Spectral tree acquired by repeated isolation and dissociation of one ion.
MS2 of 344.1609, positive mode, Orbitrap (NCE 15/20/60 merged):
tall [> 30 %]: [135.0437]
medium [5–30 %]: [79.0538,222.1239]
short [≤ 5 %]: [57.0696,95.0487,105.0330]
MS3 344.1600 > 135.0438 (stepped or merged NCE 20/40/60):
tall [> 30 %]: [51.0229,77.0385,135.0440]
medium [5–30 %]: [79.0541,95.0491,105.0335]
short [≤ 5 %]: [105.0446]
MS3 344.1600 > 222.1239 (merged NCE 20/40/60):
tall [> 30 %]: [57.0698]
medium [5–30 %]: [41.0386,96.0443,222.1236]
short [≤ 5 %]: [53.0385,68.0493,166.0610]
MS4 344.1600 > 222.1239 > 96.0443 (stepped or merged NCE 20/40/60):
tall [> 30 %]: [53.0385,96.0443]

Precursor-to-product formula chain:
C18H22N3O4+ -(C10H15N3O2)-> C8H7O2+
C18H22N3O4+ -(C7H6O2)-> C11H16N3O2+ -(C6H10N2O)-> C5H6NO+
Ion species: [M+H]+. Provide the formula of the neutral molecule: C18H21N3O4. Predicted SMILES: CC(C)(C)c1noc(C2CC(=O)N(Cc3ccc4c(c3)OCO4)C2)n1.
